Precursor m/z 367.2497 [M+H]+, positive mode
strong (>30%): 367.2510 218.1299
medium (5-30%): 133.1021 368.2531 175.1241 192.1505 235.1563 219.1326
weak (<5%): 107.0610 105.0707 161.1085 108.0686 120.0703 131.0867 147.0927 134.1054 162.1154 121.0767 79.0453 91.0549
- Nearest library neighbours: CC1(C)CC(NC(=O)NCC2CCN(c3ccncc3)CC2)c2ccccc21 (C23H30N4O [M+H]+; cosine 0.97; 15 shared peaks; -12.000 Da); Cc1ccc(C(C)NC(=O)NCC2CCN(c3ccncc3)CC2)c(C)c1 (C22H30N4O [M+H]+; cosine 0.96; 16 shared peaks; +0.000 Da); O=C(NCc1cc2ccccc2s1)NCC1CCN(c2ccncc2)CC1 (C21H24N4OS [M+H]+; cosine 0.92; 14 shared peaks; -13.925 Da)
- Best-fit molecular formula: C22H30N4O
- Suggested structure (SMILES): Cc1cccc(C(C)NC(=O)NCC2CCN(c3ccncc3)CC2)c1C
- Name: 1-[1-(2,3-dimethylphenyl)ethyl]-3-{[1-(pyridin-4-yl)piperidin-4-yl]methyl}urea
- Instrument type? Bruker timsTOF Pro 2
- Collision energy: 20/40/60 eV combined
- Collision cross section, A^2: 191.2
